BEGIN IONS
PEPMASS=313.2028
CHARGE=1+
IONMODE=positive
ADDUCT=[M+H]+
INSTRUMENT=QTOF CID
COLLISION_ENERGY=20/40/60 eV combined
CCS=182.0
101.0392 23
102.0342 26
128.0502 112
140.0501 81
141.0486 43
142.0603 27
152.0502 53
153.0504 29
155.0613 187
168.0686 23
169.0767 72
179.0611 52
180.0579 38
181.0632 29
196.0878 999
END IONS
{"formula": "C18H24N4O", "smiles": "Cn1cc(CNCC(O)C(C)(C)C)c(-c2ccc(C#N)cc2)n1"}
